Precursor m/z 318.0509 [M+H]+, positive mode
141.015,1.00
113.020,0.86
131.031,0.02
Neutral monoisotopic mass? 317.0434
State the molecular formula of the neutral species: C15H9F2N3OS
Fragment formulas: 141.015 C7H3F2O+; 113.020 C6H3F2+
Which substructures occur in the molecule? amide; benzene ring; aryl fluoride
In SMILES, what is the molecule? O=C(Nc1nc(-c2ccccc2)ns1)c1ccc(F)cc1F
Which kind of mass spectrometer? Bruker timsTOF Pro 2
CE: 60 eV
CCS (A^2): 166.3
